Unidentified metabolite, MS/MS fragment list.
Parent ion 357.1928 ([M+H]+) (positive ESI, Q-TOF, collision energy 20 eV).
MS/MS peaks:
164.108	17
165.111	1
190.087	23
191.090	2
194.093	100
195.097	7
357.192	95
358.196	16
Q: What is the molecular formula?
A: C19H24N4O3
Q: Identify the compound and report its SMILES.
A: COc1cccc2c1CCN(C(=O)Nc1ccnn1CC1CCOC1)C2
